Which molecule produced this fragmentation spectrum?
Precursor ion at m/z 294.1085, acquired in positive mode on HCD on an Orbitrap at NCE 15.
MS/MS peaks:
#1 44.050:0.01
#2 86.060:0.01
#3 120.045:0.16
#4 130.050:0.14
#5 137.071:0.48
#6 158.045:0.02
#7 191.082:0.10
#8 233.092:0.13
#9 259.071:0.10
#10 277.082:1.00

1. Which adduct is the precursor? [M+H]+
2. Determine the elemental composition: C13H15N3O5
3. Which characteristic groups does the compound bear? carboxylic acid; amide; benzene ring
4. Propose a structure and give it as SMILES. CC(NC(=O)CC(=O)O)C(=O)Nc1ccccc1C(N)=O
5. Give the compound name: 3-[[1-(2-carbamoylanilino)-1-oxopropan-2-yl]amino]-3-oxopropanoic acid
